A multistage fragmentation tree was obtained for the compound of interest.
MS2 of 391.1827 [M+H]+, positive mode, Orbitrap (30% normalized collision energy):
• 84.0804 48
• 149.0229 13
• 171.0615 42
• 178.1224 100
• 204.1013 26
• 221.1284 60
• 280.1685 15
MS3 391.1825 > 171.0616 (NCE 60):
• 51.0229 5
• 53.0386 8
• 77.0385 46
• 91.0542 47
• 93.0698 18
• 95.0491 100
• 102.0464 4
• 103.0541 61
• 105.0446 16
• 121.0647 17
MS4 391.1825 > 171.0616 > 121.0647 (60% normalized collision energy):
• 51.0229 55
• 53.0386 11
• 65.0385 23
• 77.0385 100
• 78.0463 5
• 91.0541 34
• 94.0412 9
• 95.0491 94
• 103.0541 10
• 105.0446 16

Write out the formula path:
C21H25F2N2O3+ -(C12H16N2O2)-> C9H9F2O+ -(CF2)-> C8H9O+
1. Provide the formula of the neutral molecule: C21H24F2N2O3
2. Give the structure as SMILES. CC(NC(=O)N1CCC(c2ccc(O)cc2)CC1)c1cccc(OC(F)F)c1
